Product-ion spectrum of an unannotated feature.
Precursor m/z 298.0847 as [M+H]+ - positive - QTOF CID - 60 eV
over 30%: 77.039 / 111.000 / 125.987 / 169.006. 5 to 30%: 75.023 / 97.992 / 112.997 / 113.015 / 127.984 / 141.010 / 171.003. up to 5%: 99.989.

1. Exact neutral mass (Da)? 297.0768
2. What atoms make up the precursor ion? C14H17ClNO4+
3. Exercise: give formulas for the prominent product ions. 169.006 C8H6ClO2+, 125.987 C6H3ClO+, 77.039 C6H5+
4. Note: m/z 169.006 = C8H6ClO2+
5. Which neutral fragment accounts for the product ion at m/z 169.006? C6H11NO2
6. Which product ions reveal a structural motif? 77.039 = phenyl
7. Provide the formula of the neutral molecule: C14H16ClNO4
8. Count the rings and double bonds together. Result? 7
9. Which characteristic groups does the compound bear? carboxylic acid; amide; methoxy; benzene ring; piperidine; aryl chloride
10. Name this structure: 1-(2-chloro-4-methoxybenzoyl)piperidine-4-carboxylic acid
11. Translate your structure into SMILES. COc1ccc(C(=O)N2CCC(C(=O)O)CC2)c(Cl)c1
